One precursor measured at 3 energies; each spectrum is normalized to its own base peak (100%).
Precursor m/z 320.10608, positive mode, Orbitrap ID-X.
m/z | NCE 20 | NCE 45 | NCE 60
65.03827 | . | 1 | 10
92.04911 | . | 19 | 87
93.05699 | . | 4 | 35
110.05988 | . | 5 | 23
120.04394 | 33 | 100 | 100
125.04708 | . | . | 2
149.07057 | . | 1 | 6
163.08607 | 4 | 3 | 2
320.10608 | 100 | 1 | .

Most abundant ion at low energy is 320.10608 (C15H18N3O3S+); at high energy it is 120.04394 (C7H6NO+).
1. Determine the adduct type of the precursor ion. [M+H]+
2. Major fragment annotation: 120.04394 C7H6NO+; 93.05699 C6H7N+; 92.04911 C6H6N+
3. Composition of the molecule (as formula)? C15H17N3O3S
4. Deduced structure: Cc1ccc(C(=O)NCCNS(=O)(=O)c2ccccc2)cn1
